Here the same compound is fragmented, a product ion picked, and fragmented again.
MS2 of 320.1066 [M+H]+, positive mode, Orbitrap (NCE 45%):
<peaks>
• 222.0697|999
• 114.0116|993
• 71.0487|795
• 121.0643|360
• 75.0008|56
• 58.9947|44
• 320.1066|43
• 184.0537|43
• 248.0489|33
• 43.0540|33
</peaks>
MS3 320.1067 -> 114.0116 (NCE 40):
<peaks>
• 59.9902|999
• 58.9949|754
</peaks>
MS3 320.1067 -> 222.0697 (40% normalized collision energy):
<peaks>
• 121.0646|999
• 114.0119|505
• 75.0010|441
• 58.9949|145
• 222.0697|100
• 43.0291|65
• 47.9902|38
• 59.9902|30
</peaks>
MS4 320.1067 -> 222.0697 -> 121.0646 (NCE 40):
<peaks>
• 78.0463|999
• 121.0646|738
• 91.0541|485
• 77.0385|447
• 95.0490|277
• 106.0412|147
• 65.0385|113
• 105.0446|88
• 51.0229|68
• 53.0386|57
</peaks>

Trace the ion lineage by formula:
C15H18N3O3S+ -(C12H14O3)-> C3H4N3S+
C15H18N3O3S+ -(C5H6O2)-> C10H12N3OS+ -(C2H3N3S)-> C8H9O+
FORMULA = C15H17N3O3S
SMILES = C1CCOC1C(=O)Nc1nnc(Cc2ccc(OC)cc2)s1
